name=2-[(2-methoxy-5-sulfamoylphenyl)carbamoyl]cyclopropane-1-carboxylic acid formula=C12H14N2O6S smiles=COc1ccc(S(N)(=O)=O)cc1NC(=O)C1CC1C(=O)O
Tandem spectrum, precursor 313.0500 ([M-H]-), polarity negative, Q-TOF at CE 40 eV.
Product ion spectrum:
77.966 8
79.982 10
118.029 14
121.040 10
134.025 16
157.053 9
169.993 13
186.011 35
190.075 34
197.003 15
212.998 100
237.035 34
CCS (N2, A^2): 164.3
